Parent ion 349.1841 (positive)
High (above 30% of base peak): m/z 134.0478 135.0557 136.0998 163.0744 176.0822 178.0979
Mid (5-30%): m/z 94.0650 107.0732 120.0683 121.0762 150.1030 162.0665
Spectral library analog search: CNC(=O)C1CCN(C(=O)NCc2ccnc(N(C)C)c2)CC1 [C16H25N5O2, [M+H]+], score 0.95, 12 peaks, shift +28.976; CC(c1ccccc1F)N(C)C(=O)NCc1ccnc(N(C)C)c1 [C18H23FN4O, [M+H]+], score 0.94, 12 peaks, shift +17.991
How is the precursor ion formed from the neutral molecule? [M+H]+
Predicted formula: C18H22F2N4O
Can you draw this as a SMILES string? CC(c1cc(F)ccc1F)N(C)C(=O)NCc1ccnc(N(C)C)c1
Instrument: Bruker timsTOF Pro 2
Which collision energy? 60 eV
Collision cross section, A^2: 181.7
